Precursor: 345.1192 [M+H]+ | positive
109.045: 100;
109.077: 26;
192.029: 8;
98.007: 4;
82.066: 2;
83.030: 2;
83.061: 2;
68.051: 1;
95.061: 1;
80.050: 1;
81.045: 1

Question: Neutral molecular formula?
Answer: C17H17FN4OS
Question: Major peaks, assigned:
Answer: 192.029 C10H7FNS+; 109.045 C7H6F+
Question: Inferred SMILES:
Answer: Cn1nccc1CCNC(=O)c1cnc(Cc2ccccc2F)s1
Question: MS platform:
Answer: Bruker timsTOF Pro 2
Question: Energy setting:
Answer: 60 eV
